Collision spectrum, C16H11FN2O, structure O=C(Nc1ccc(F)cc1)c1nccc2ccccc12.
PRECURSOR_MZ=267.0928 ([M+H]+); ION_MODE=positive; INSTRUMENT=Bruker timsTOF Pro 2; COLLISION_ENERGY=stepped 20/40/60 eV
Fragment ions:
75.023   2 | 77.039   4 | 101.039   11 | 128.050   100 | 156.045   9 | 249.082   7 | 267.093   4
Ion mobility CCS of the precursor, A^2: 160.8
